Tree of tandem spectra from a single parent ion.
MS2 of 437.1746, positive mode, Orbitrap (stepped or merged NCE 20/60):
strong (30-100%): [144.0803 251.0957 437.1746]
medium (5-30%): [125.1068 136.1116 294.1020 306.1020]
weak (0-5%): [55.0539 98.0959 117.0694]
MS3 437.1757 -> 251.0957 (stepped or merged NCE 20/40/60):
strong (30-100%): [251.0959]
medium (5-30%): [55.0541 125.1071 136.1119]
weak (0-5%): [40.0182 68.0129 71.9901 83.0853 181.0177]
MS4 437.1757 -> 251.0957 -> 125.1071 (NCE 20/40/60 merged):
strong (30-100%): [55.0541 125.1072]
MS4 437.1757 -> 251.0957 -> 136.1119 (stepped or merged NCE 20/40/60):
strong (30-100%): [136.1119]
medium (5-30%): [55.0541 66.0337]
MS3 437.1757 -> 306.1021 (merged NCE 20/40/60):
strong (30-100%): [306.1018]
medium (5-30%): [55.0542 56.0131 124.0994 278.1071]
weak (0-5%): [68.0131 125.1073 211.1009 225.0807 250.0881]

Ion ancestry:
C22H25N6O2S+ -(C11H10N2O)-> C11H15N4OS+
C22H25N6O2S+ -(C9H9N)-> C13H16N5O2S+
{"adduct": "[M+H]+", "formula": "C22H24N6O2S", "smiles": "CC1CCCN(c2nn3c(C(=O)NCCc4c[nH]c5ccccc45)cc(=O)nc3s2)C1"}
